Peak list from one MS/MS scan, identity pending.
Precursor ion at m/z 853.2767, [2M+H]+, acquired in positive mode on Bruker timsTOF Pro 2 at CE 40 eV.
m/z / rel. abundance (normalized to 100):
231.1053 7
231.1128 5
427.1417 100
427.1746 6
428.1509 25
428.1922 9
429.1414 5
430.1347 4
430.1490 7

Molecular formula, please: C21H22N4O4S
Please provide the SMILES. COc1cc(OC)cc(C(NS(=O)(=O)Cc2ccc(C#N)cc2)c2nccn2C)c1
